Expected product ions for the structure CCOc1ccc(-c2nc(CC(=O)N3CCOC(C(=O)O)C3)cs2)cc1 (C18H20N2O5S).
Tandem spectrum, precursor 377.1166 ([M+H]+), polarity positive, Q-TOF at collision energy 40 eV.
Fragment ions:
70.9956 (3), 86.0604 (7, C4H8NO+), 132.0659 (4, C5H10NO3+), 148.0762 (9), 163.0215 (2), 190.0328 (5, C10H8NOS+), 218.0643 (100, C12H12NOS+), 220.0602 (5), 246.0587 (10, C13H12NO2S+), 377.1161 (2, C18H21N2O5S+)
CCS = 191.2
